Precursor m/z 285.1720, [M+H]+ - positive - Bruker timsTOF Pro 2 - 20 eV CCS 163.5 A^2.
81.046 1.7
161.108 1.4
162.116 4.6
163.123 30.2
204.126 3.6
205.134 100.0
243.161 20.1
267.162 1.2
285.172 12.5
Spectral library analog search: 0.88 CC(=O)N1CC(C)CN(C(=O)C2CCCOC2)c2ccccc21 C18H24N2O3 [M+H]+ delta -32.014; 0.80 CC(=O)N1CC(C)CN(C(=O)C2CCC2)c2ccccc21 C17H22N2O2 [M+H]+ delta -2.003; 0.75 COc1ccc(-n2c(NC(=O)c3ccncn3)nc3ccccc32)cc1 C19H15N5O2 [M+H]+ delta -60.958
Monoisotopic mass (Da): 284.1637
What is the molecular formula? C16H20N4O
Annotated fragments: 243.161 C14H19N4+; 205.134 C12H17N2O+; 163.123 C10H15N2+
From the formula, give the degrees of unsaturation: 9
Compound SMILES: CC(=O)N1CC(C)CN(Cc2cc[nH]n2)c2ccccc21
